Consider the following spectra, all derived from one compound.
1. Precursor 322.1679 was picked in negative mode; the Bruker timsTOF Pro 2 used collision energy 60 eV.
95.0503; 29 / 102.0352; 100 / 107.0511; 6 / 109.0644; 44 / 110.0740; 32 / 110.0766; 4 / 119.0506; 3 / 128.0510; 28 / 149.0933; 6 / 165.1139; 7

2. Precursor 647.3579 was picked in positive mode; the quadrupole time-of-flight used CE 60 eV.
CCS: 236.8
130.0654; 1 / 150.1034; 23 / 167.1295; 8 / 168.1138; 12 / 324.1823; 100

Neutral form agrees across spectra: 323.1752 from 322.1679 as [M-H]-; 323.1753 from 647.3579 as [2M+H]+.
Empirical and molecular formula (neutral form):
C18H21N5O
What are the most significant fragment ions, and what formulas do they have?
from the [2M+H]+ precursor, 324.1823 C18H22N5O+, 167.1295 C8H15N4+, 150.1034 C8H12N3+
Annotation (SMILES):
CCc1nnc2n1CC(NC(=O)CCc1ccc(C#N)cc1)CC2
